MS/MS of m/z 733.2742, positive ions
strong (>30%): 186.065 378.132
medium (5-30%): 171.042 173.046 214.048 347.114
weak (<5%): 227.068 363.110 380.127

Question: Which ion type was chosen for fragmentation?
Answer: [2M+Na]+
Question: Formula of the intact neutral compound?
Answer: C20H21NO5
Question: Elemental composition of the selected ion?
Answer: C40H42N2NaO10+
Question: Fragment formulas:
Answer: 378.132 C20H21NNaO5+; 214.048 C10H9NNaO3+; 186.065 C10H11NaO2+
Question: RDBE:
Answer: 11
Question: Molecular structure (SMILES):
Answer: CC=Cc1ccc(OCC(=O)Nc2ccc3c(c2)OCCO3)c(OC)c1
Question: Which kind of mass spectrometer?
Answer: Bruker timsTOF Pro 2
Question: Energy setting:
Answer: 60 eV
Question: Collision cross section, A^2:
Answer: 279.4
